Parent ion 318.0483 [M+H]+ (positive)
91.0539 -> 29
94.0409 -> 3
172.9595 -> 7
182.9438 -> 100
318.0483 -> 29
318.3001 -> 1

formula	C16H16BrNO
precursor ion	C16H17BrNO+
smiles	O=C(NCCCc1ccccc1)c1ccc(Br)cc1
instrument	Orbitrap ID-X
collision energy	stepped or merged NCE 20/30/60
